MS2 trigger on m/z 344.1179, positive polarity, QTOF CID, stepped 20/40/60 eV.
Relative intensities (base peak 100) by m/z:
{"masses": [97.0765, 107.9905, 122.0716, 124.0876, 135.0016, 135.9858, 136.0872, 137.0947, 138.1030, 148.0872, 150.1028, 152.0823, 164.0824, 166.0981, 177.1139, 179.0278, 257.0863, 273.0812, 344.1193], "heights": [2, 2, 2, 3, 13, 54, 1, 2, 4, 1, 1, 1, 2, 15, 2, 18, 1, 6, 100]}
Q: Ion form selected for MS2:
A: [M+H]+
Q: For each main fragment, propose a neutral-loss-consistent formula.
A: 273.0812 C13H13N4OS+, 179.0278 C8H7N2OS+, 166.0981 C8H12N3O+, 138.1030 C7H12N3+, 135.9858 C6H2NOS+, 135.0016 C6H3N2S+
Q: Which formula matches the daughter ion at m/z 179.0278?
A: C8H7N2OS+
Q: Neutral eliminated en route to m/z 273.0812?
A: C3H5NO
Q: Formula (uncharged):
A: C16H17N5O2S
Q: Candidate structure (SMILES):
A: CN(C)c1nccc(C2CN(C(=O)c3sccc3C#N)CCO2)n1
